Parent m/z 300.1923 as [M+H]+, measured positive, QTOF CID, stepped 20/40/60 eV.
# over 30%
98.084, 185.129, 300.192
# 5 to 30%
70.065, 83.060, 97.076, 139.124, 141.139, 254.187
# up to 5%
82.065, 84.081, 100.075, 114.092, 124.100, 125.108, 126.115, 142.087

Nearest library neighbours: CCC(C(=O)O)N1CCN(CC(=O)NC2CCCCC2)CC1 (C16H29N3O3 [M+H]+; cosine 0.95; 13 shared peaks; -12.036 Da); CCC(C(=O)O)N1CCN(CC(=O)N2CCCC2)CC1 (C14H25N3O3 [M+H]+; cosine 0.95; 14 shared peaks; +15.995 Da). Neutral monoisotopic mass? 299.1845. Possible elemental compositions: C14H25N3O4 (+1.7 ppm), C12H27F2N3OS (+2.5 ppm), C17H24F3N (-3.5 ppm); 14 CHNOPSFCl formulas within 10 ppm. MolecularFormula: C14H25N3O4. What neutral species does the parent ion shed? CH2O2 (formic acid (or H2O + CO)) to 254.187. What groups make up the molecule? carboxylic acid, amide, tertiary amine, piperazine, morpholine. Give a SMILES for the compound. CCC(C(=O)O)N1CCN(CC(=O)N2CCOCC2)CC1.
